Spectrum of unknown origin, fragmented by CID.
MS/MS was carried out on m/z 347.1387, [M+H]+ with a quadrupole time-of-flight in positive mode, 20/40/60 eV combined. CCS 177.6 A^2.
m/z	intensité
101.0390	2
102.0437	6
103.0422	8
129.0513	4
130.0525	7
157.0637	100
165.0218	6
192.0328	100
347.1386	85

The [M+H]+ assignment implies a neutral mass of 347.1387 - 1.0073 = 346.1314 Da.
Mass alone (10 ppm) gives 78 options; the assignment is C16H19ClN6O, error +1.6 ppm, RDBE 10.
What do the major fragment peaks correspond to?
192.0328 C9H7ClN3+, loss of C7H13N3O
103.0422 C7H5N+, loss of C9H15ClN5O
Observed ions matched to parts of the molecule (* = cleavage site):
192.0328 *Cc1ccc(Cl)cc1-n1cncn1
Note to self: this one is Clc1ccc(CN2CCC3C(C2)NC(=O)N3C)c(-n2cncn2)c1, C16H19ClN6O.
